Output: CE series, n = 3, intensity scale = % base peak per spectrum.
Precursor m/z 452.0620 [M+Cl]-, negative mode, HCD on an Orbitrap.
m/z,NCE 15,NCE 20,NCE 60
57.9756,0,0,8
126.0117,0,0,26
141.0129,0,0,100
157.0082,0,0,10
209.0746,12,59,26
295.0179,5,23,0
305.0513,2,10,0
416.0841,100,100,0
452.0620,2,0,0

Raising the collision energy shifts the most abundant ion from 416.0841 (C20H19ClN3O3S-) to 141.0129 (C5H5N2OS-).
Question: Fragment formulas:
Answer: 416.0841 C20H19ClN3O3S-, 141.0129 C5H5N2OS-, 126.0117 C6H5ClN-
Question: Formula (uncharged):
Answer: C20H20ClN3O3S
Question: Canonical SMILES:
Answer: O(C)c1ccc(CN(C(=S)NC)C2CC(=O)N(c3ccc(Cl)cc3)C2=O)cc1
